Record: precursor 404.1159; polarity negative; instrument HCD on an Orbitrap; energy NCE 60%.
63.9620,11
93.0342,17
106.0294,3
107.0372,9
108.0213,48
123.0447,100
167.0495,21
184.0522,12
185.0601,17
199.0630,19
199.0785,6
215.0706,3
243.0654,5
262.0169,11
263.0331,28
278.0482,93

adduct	[M-H]-
neutral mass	405.1246
candidate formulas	C10H25Cl2N9O2S (+0.7 ppm), C20H23NO6S (-3.5 ppm), C14H21FN5O6P (+4.5 ppm); 75 CHNOPSFCl formulas within 5 ppm
formula	C20H23NO6S
fragments	278.0482 C13H12NO4S-, 167.0495 C12H7O-, 123.0447 C7H7O2-, 108.0213 C6H4O2-, 93.0342 C6H5O-
smiles	COc1ccccc1Oc1ccc(S(=O)(=O)NC2(C(=O)O)CCCCC2)cc1
